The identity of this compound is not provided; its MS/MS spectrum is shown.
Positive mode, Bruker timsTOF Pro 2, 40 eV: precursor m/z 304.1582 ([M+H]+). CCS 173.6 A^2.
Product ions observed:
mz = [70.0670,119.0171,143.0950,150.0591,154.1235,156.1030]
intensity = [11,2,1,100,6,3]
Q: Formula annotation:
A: C14H25NO4S
Q: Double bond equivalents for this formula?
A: 3
Q: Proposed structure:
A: CCC(OC1CCCC1)C(=O)N(C)C1CCS(=O)(=O)C1
Q: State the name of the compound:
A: 2-(cyclopentyloxy)-N-(1,1-dioxo-1lambda6-thiolan-3-yl)-N-methylbutanamide
